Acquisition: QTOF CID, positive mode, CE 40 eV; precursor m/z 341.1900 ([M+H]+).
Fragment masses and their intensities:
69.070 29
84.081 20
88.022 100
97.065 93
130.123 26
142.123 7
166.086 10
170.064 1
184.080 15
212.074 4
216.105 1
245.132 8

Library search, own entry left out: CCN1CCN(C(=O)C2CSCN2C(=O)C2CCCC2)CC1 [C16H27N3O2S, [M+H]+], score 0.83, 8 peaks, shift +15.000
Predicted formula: C17H28N2O3S
Index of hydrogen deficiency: 5
Can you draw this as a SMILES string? CCOC1CCN(C(=O)C2CSCN2C(=O)C2CCCC2)CC1
